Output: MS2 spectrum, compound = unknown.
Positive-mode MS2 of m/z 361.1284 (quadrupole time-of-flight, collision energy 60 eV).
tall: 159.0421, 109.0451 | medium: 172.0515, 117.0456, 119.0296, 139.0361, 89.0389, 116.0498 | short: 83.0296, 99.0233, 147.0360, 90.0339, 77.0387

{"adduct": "[M+H]+", "precursor_ion": "C18H16F3N4O+", "formula": "C18H15F3N4O", "rdbe": "12", "groups": "amide, benzene ring, trifluoromethyl", "smiles": "CN(Cc1ccc(C(F)(F)F)cc1)C(=O)c1cnn(-c2ccccc2)n1", "name": "N-methyl-2-phenyl-N-{[4-(trifluoromethyl)phenyl]methyl}-2H-1,2,3-triazole-4-carboxamide"}
